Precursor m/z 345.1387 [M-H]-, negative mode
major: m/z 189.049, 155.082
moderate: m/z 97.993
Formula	C17H22N4O2S
Fragments	189.049 C10H9N2S-, 155.082 C7H11N2O2-, 97.993 C3H2N2S-
Smiles	c1(Cc2ccccc2)csc(NC(=O)NCC(C)(C)C(=O)NC)n1
Instrument	Bruker timsTOF Pro 2
Collision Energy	20 eV
Ccs	202.0
